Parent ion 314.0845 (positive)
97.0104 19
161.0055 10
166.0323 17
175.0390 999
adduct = [M+H]+
formula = C17H15NO3S
rdbe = 11
groups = amide, methoxy, thioether, benzene ring, furan
smiles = COc1cccc2cc(C(=O)Nc3ccccc3SC)oc12
instrument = Orbitrap ID-X
collision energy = NCE 30
